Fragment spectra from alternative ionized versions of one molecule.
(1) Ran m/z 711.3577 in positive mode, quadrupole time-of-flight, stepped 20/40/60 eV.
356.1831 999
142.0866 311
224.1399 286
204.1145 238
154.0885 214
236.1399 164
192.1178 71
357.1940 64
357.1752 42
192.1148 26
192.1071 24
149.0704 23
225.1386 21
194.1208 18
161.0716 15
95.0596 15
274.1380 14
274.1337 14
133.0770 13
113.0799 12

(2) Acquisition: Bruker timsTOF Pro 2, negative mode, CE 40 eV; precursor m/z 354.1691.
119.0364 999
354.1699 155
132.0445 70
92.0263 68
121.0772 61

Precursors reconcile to 355.1752 from 711.3577 as [2M+H]+, 355.1764 from 354.1691 as [M-H]-.
{"formula": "C17H21N7O2", "fragments": "from the [2M+H]+ precursor, 356.1831 C17H22N7O2+, 236.1399 C12H18N3O2+, 224.1399 C11H18N3O2+, 204.1145 C11H14N3O+, 142.0866 C7H12NO2+", "smiles": "COCCN1C(=O)CC(CNc2cnc(C#N)cn2)C1c1cnn(C)c1"}
